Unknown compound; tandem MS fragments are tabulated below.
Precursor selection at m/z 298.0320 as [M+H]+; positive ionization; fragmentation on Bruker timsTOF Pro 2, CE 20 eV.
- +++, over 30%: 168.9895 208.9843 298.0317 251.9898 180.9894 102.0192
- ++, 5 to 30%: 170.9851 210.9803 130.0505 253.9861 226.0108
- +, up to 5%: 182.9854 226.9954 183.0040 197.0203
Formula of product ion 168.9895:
C6H5N2S2+
Determine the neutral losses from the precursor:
C2H6O (ethanol) to 251.9898
What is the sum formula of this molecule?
C11H11N3O3S2
Does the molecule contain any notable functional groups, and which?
amide; carbamate; thioether; thiophene; pyrimidine
Can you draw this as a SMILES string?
CCOC(=O)NC(=O)CSc1ncnc2ccsc12
